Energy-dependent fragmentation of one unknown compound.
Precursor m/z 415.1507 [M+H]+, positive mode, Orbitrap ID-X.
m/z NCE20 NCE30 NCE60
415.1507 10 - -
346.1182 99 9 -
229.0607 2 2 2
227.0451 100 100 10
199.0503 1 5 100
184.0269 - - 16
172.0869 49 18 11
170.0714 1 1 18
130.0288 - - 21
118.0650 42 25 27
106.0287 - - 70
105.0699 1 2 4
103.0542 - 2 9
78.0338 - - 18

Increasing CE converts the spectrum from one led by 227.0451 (C12H7N2O3+) to one led by 199.0503 (C11H7N2O2+).
1. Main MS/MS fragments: 346.1182 C20H16N3O3+, 227.0451 C12H7N2O3+, 199.0503 C11H7N2O2+, 184.0269 C10H4N2O2+, 172.0869 C10H10N3+, 170.0714 C10H8N3+, 130.0288 C8H4NO+, 118.0650 C8H8N+
2. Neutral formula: C22H18N6O3
3. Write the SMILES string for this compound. Cc1noc2nc(-c3ccco3)cc(C(=O)NCc3ccccc3Cn3cncn3)c12
